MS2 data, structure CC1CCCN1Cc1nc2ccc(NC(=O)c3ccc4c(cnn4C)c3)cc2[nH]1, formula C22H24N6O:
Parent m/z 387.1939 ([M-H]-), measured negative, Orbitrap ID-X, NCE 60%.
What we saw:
144.0563;100 145.0641;12 158.0354;4 171.0433;10 172.0511;31
302.1035;56 303.1114;22 304.1192;2 387.1926;3
